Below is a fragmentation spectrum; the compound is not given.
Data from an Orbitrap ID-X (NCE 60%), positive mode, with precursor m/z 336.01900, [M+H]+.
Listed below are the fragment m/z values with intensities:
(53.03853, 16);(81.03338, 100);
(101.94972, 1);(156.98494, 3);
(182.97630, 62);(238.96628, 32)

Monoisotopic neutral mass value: 335.0116
Give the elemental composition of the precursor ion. C16H12Cl2NO3+
What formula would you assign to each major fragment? 238.96628 C11H5Cl2O2+, 182.97630 C9H5Cl2+, 81.03338 C5H5O+, 53.03853 C4H5+
How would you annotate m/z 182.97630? C9H5Cl2+
The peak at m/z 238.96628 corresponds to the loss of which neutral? C5H7NO
What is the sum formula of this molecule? C16H11Cl2NO3
How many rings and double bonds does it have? 11
Q: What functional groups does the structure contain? amide; benzene ring; furan; aryl chloride
Which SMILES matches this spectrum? c1(-c2ccc(C(=O)NCc3ccco3)o2)ccc(Cl)c(Cl)c1
